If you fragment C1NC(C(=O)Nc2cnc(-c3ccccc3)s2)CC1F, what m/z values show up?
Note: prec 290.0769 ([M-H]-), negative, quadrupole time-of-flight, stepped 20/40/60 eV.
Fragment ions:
M/Z       Rel. Int. annotation
-----------------------------
174.0257  122       C9H6N2S-
175.0334  235       C9H7N2S-
203.0284  38        C10H7N2OS-
227.0640  31        C13H11N2S-
242.0751  136       C13H12N3S-
268.0549  39
270.0704  727       C14H12N3OS-
290.0772  1000      C14H13FN3OS-
Collision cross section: 178.3
